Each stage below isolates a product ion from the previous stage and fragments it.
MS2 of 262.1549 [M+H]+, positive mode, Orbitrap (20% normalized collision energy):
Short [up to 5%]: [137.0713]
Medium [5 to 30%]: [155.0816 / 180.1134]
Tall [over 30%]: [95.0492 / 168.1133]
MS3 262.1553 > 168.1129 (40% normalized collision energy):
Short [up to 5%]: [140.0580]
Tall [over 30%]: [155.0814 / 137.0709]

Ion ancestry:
C14H20N3O2+ -(C6H6O)-> C8H14N3O+
{"formula": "C14H19N3O2", "smiles": "Cc1ccc(CN(C)C(=O)c2cc(C(C)C)[nH]n2)o1"}
